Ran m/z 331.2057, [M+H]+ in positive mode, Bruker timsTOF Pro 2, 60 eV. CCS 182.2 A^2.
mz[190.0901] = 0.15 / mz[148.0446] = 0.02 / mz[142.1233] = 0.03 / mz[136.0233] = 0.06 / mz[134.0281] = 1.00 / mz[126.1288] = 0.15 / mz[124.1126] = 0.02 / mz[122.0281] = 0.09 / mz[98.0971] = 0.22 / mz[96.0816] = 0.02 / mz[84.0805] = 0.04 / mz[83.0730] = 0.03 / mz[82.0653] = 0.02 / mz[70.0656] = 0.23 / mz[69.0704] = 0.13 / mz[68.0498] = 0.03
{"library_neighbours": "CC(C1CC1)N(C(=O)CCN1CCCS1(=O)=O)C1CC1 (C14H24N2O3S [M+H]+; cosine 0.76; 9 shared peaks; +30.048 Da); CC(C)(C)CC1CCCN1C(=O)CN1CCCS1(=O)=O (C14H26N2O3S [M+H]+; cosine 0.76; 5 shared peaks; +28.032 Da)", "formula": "C16H30N2O3S", "rdbe": "3", "smiles": "CCCCC(C(=O)NC1CCCC(C)C1)N1CCCS1(=O)=O"}
